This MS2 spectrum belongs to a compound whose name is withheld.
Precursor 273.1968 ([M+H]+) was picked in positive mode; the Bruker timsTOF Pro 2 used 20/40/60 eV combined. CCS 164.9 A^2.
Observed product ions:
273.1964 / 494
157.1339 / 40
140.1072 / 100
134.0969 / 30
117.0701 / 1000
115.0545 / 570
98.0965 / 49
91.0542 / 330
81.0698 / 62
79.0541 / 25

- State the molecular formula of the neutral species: C17H24N2O
- Report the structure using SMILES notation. CC(=O)NC1CCC(NCC2Cc3ccccc32)CC1
- Identify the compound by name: N-{4-[({bicyclo[4.2.0]octa-1,3,5-trien-7-yl}methyl)amino]cyclohexyl}acetamide
